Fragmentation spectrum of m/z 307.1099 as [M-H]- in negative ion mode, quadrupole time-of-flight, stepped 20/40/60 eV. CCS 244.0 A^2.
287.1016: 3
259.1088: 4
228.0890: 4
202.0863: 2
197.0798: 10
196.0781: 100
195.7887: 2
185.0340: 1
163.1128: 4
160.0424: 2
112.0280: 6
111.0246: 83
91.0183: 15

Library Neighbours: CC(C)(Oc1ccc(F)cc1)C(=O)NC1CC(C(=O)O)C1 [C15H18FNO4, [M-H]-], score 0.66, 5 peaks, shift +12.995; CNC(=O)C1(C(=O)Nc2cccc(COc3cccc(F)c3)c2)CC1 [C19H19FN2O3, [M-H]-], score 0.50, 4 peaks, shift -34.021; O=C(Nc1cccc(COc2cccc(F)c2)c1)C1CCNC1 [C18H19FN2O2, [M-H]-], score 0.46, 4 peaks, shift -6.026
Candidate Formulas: C15H17FN2O4 (-0.2 ppm), C12H22Cl2N4O (+0.4 ppm), C8H17FN8O2S (-2.4 ppm), C13H22F2N2S2 (-6.7 ppm), C13H14F2N6O (-8.2 ppm); 43 CHNOPSFCl formulas within 10 ppm
Formula: C15H17FN2O4
Name: 2-fluoro-6-hydroxy-N-(1-methyl-2,5-dioxopyrrolidin-3-yl)-N-propylbenzamide
Smiles: CCCN(C(=O)c1c(O)cccc1F)C1CC(=O)N(C)C1=O
